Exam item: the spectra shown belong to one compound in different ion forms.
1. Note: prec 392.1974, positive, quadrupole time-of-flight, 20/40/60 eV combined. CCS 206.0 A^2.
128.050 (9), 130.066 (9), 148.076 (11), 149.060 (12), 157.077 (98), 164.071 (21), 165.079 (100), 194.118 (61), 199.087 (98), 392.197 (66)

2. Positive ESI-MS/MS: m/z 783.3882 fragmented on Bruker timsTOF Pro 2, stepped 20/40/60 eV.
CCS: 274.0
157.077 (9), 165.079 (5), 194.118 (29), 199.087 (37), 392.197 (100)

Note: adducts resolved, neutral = 391.1901 from 392.1974 as [M+H]+, 391.1905 from 783.3882 as [2M+H]+.
Formula	C23H25N3O3
Fragments	from the [M+H]+ precursor, 199.087 C12H11N2O+; 194.118 C11H16NO2+; 165.079 C9H11NO2+; 164.071 C9H10NO2+; 157.077 C10H9N2+
Smiles	CCOc1cc2c(cc1NC(=O)CCc1cnn(-c3ccccc3)c1)OC(C)C2
